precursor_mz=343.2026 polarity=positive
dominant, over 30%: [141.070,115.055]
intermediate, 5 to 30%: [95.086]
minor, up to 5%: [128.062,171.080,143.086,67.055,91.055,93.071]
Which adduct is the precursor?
[M+H]+
What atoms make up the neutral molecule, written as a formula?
C20H26N2O3
Which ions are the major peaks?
171.080 C12H11O+; 141.070 C11H9+; 128.062 C10H8+; 115.055 C9H7+; 95.086 C7H11+
Sum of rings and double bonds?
9
SMILES:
COc1ccc2ccccc2c1CNC(=O)NCC1CCCC(C)O1
Instrument:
Bruker timsTOF Pro 2
Collision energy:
60 eV
Collision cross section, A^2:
182.0
